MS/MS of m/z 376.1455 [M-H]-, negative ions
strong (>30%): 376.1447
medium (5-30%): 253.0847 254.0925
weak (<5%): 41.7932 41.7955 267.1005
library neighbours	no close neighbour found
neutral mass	377.1540
formula	C22H20FN3O2
class	Amino acids, peptides, and analogues
smiles	Cc1[nH]c2ccccc2c1C1=C(NCCc2ccc(F)cc2)C(=O)N(C)C1=O
name	IM-12
instrument	Orbitrap ID-X
collision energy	NCE 20
